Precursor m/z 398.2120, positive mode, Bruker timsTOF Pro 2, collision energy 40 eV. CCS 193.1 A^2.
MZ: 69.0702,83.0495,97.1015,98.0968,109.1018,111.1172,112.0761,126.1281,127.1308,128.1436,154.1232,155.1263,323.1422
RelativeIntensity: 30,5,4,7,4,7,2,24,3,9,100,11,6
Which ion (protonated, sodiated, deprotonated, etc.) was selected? [M+H]+. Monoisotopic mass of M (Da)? 397.2035. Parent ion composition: C19H32N3O4S+. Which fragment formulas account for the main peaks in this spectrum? 154.1232 C9H16NO+; 126.1281 C8H16N+; 69.0702 C5H9+. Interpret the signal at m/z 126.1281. C8H16N+. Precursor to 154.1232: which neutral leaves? C10H16N2O3S. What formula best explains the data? C19H31N3O4S. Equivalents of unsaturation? 6. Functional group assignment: alcohol; sulfonamide; urea; benzene ring; piperidine. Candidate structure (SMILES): CCC1CCC(C)N(C(=O)NCc2ccccc2S(=O)(=O)N(C)CCO)C1.
